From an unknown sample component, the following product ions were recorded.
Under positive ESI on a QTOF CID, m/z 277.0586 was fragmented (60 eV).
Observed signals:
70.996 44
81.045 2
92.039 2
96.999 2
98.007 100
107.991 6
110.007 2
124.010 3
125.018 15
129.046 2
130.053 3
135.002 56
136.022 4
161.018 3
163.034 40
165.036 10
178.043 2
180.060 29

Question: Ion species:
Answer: [M+H]+
Question: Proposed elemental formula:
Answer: C12H12N4S2
Question: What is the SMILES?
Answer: CCc1nc(NCc2cscn2)c2ccsc2n1
